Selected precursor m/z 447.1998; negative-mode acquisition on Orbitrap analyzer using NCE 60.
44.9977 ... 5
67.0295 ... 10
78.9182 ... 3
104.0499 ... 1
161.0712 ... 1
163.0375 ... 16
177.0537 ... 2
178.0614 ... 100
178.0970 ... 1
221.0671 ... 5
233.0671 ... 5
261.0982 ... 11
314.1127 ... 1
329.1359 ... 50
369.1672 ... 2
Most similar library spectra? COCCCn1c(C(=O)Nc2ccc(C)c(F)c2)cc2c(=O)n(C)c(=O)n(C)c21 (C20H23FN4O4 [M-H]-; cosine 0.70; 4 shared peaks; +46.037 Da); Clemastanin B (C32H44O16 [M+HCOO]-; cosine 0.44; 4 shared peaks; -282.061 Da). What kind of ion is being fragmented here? [M+HCOO]-. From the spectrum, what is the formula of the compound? C19H26N6O4. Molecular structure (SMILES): COCCCn1c(C(=O)NCCCn2ccnc2)cc2c(=O)n(C)c(=O)n(C)c21.
